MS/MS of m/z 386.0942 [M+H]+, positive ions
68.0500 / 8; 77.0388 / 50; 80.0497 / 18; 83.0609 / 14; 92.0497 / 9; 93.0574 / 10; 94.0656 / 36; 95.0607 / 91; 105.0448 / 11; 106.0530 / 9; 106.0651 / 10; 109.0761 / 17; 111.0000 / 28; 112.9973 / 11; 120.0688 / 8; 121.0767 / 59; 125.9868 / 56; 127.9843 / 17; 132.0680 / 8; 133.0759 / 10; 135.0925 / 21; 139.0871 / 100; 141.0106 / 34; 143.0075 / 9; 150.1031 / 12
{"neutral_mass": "385.0863", "formula": "C16H20ClN3O4S", "smiles": "COc1ccc(Cl)c(S(=O)(=O)N2CC(CO)C(c3cnn(C)c3)C2)c1", "instrument": "Bruker timsTOF Pro 2", "collision_energy": "60 eV", "ccs": "189.7"}
